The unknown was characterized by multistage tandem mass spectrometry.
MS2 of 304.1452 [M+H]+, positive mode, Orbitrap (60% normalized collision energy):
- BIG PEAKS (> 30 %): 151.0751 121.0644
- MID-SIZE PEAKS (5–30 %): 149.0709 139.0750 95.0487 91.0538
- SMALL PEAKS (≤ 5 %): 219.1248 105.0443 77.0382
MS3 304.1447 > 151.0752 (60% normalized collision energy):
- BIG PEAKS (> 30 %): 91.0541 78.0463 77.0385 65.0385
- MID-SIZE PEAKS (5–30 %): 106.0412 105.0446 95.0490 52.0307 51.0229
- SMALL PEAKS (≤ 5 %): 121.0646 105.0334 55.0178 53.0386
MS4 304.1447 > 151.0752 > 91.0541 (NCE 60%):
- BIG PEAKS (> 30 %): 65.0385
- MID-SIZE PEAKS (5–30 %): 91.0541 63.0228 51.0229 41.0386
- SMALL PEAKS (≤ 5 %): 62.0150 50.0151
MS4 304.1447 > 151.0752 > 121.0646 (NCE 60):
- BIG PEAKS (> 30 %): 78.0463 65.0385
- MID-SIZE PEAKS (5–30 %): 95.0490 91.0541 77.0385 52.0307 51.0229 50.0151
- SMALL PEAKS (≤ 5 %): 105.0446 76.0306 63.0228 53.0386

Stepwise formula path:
C16H19FN3O2+ -(C7H8FN3)-> C9H11O2+ -(C2H4O2)-> C7H7+
C16H19FN3O2+ -(C7H8FN3)-> C9H11O2+ -(CH2O)-> C8H9O+
Q: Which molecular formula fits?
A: C16H18FN3O2
Q: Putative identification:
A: 6-Cyclopropyl-N-[(2,4-dimethoxyphenyl)methyl]-5-fluoropyrimidin-4-amine
Q: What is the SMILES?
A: COc1ccc(CNc2ncnc(C3CC3)c2F)c(OC)c1
